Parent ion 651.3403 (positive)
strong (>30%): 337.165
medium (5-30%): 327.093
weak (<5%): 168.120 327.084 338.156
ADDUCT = [2M+Na]+
NEUTRAL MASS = 314.1743
FORMULA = C17H22N4O2
RDBE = 9
INSTRUMENT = Bruker timsTOF Pro 2
COLLISION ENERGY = 20 eV
CCS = 245.4
